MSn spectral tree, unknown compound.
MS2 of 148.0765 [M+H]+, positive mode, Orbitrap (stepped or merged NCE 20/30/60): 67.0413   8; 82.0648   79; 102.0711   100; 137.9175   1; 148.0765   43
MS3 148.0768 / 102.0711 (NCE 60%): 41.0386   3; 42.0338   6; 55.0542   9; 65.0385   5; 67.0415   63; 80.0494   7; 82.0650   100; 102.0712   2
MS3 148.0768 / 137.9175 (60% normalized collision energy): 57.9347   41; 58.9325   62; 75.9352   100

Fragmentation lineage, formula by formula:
C6H11FNO2+, minus CH2O2 gives C5H9FN+
{"formula": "C6H10FNO2", "smiles": "CN1CC(F)CC1C(=O)O"}
